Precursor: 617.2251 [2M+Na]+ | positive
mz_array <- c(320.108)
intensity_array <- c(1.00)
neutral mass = 297.1176
formula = C15H17F2NO3
instrument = Bruker timsTOF Pro 2
collision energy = stepped 20/40/60 eV
ccs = 248.8
